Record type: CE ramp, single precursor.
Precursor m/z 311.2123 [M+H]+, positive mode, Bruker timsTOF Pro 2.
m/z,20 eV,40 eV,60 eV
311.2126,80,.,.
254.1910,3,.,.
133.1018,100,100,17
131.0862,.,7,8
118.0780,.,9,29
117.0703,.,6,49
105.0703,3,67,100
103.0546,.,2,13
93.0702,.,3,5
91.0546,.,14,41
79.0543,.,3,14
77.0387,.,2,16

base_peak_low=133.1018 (C10H13+); base_peak_high=105.0703 (C8H9+)
1. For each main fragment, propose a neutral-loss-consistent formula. 133.1018 C10H13+, 118.0780 C9H10+, 117.0703 C9H9+, 105.0703 C8H9+, 103.0546 C8H7+, 91.0546 C7H7+, 79.0543 C6H7+, 77.0387 C6H5+
2. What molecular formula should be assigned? C20H26N2O
3. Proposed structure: CC(C)c1ccc(CN(C)C(=O)NCCc2ccccc2)cc1
4. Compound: 3-methyl-1-(2-phenylethyl)-3-{[4-(propan-2-yl)phenyl]methyl}urea
